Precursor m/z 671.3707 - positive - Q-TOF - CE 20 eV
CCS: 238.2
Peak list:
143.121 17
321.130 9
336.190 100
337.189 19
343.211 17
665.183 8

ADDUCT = [2M+H]+
FORMULA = C15H24F3N3O2
SMILES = CCC(=O)N1CCC(NC(=O)NC2CCCC(C(F)(F)F)C2)C1
NAME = 3-(1-propanoylpyrrolidin-3-yl)-1-[3-(trifluoromethyl)cyclohexyl]urea
